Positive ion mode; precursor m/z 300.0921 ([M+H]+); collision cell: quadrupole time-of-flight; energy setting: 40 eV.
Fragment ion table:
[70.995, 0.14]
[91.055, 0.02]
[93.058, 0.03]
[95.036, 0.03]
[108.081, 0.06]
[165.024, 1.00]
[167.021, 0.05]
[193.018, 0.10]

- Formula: C14H13N5OS
- Suggested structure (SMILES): C#CCN(CC#CC)C(=O)Cc1csc(-c2nnc[nH]2)n1
